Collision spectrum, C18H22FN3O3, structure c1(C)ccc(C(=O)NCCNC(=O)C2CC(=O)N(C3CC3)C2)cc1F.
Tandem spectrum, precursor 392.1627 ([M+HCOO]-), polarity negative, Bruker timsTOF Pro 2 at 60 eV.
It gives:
(98.0243,100.0);(109.0449,13.4);(110.0253,10.2);(89.0375,5.5).
CCS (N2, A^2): 195.9
